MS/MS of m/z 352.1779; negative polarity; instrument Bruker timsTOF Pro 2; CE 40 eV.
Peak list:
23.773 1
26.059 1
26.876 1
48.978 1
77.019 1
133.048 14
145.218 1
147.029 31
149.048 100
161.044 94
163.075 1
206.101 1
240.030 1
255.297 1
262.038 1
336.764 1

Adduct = [M-H]-
Neutral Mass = 353.1852
Formula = C19H23N5O2
Smiles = Cc1cccc(C(CNc2ncnc3onc(C)c23)N2CCOCC2)c1
